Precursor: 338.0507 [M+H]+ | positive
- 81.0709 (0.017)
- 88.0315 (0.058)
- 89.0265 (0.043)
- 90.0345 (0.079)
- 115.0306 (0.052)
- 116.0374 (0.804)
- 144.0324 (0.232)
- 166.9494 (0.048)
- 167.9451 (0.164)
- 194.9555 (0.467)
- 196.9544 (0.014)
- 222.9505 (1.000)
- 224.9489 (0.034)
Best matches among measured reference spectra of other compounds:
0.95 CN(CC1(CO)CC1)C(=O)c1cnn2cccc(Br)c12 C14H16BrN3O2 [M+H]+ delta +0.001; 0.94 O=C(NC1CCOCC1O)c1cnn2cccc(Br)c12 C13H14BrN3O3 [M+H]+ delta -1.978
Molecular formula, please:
C14H16BrN3O2
From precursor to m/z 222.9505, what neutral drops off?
C6H13NO
Which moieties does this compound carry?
amide; alcohol; pyridine; pyrrolidine; pyrazole; aryl bromide
Structural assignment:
CC1(CO)CCCN1C(=O)c1cnn2cccc(Br)c12
Instrument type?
Bruker timsTOF Pro 2
Energy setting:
60 eV
Collision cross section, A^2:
163.9
